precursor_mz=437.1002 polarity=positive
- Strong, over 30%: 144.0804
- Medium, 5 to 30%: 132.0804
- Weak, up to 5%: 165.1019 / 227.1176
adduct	[M+H]+
candidate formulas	C20H21FN2O4S2 (+0.6 ppm), C19H23ClF2O5S (+1.5 ppm), C17H22F2N2O5S2 (-2.1 ppm), C14H23ClF6O4S (+4.5 ppm); 157 CHNOPSFCl formulas within 5 ppm
formula	C20H21FN2O4S2
precursor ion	C20H22FN2O4S2+
fragments	144.0804 C10H10N+, 132.0804 C9H10N+
smiles	O=S1(=O)CC(NCCc2c[nH]c3ccccc23)C(S(=O)(=O)c2ccc(F)cc2)C1
instrument	Orbitrap ID-X
collision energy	20% (normalized)
